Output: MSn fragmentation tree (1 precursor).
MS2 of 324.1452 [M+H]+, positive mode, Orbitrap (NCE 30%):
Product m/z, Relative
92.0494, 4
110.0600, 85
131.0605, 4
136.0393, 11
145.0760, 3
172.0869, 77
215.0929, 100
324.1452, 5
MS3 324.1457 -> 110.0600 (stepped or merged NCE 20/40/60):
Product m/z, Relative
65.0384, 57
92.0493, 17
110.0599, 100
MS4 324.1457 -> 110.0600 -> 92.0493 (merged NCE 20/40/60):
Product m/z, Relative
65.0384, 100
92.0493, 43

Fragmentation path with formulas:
C17H18N5O2+ -(C11H10N4O)-> C6H8NO+ -(H2O)-> C6H6N+
Question: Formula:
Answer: C17H17N5O2
Question: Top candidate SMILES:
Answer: Cn1cc(-c2ncccc2CNC(=O)OCc2ccccn2)cn1
